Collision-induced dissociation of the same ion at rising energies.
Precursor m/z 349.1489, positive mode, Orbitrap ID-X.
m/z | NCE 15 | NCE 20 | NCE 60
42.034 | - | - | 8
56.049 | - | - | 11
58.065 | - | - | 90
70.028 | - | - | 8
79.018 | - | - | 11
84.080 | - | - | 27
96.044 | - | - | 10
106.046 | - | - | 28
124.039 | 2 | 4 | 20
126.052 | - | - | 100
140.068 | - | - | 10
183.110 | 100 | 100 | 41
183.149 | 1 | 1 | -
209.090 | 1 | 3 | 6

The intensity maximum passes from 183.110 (C7H14F3N2+) at low energy to 126.052 (C4H7F3N+) at high energy.
1. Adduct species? [M+H]+
2. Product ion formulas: 183.110 C7H14F3N2+, 126.052 C4H7F3N+, 124.039 C6H6NO2+, 106.046 C4H6F2N+, 96.044 C5H6NO+, 84.080 C5H10N+, 79.018 C5H3O+, 58.065 C3H8N+
3. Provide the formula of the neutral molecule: C14H19F3N4O3
4. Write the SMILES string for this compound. CC1CN(C(=O)NCc2ccc(C(N)=O)o2)CCN1CC(F)(F)F
5. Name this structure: N-[(5-carbamoylfuran-2-yl)methyl]-3-methyl-4-(2,2,2-trifluoroethyl)piperazine-1-carboxamide
